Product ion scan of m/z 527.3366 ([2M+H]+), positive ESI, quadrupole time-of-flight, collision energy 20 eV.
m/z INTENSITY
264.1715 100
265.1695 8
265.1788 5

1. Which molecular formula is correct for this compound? C14H21N3O2
